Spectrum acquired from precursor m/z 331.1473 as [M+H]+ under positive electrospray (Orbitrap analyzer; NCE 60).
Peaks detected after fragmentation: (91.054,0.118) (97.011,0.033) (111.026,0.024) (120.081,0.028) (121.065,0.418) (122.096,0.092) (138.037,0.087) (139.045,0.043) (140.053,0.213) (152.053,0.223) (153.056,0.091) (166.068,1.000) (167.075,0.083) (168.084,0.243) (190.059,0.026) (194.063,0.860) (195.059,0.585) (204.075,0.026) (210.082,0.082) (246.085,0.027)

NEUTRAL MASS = 330.1402
FRAGMENTS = 195.059 C9H11N2OS+, 194.063 C10H12NOS+, 168.084 C9H14NS+, 166.068 C9H12NS+, 121.065 C8H9O+
DIAGNOSTIC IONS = 91.054 = benzyl/tropylium
FORMULA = C18H22N2O2S
RDBE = 9
NAME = 7-ETHYL-N-[(3-METHOXYPHENYL)METHYL]-4H,5H,6H,7H-THIENO[2,3-B]PYRIDINE-2-CARBOXAMIDE
SMILES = CCN1CCCc2cc(C(=O)NCc3cccc(OC)c3)sc21
